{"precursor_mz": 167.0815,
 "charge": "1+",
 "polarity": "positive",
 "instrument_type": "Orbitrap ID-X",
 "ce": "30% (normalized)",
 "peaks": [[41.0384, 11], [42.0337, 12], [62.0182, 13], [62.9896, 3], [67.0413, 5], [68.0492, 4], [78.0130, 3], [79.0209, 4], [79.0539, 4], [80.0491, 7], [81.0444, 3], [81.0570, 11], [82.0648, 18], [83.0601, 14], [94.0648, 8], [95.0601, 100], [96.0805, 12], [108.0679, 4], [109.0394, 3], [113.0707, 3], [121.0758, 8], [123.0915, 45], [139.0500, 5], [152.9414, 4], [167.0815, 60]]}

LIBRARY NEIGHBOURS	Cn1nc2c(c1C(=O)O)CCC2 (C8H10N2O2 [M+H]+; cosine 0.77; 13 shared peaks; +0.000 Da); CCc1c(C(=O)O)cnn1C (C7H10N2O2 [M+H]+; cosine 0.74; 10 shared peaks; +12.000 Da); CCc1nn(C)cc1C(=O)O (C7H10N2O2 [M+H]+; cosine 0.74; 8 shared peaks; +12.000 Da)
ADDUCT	[M+H]+
CANDIDATE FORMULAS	C8H10N2O2 (0.0 ppm)
FORMULA	C8H10N2O2
GROUPS	carboxylic acid, pyrazole
SMILES	Cn1ncc(C2CC2)c1C(=O)O
